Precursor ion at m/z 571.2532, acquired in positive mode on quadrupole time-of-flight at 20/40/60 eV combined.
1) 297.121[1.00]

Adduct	[2M+Na]+
Neutral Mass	274.1317
Formula	C15H18N2O3
Fragments	297.121 C15H18N2NaO3+
